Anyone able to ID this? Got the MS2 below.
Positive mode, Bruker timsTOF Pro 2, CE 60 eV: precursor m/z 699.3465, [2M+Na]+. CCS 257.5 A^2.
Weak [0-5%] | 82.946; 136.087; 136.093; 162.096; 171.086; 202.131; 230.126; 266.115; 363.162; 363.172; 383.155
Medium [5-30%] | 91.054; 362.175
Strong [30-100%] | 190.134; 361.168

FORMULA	C16H26N4O2S
GROUPS	sulfonamide, piperidine, pyrimidine
SMILES	Cc1cnc(N2CCCC(S(=O)(=O)NC3CCCC3)C2)nc1C
